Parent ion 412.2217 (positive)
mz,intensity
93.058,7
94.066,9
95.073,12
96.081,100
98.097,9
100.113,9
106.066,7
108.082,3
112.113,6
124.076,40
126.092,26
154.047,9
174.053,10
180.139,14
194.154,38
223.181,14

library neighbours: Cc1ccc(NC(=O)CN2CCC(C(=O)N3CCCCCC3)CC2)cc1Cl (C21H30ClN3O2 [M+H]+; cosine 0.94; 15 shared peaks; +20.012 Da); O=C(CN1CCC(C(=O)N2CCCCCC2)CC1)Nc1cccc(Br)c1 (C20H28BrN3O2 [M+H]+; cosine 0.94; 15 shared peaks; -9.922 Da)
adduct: [M+H]+
neutral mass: 411.2134
candidate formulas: C17H38N3O2PS2 (+0.3 ppm), C21H28F3N3O2 (+2.6 ppm), C17H35FN3O3PS (+5.7 ppm), C17H24F3N9 (+9.1 ppm); 77 CHNOPSFCl formulas within 10 ppm
formula: C21H28F3N3O2
precursor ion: C21H29F3N3O2+
fragments: 223.181 C13H23N2O+; 194.154 C12H20NO+; 180.139 C11H18NO+; 174.053 C8H7F3N+; 126.092 C7H12NO+; 98.097 C6H12N+; 96.081 C6H10N+; 95.073 C6H9N+
groups: amide; tertiary amine; benzene ring; piperidine; trifluoromethyl
smiles: O=C(CN1CCC(C(=O)N2CCCCCC2)CC1)Nc1ccccc1C(F)(F)F
instrument: Bruker timsTOF Pro 2
collision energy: 60 eV
ccs: 200.2
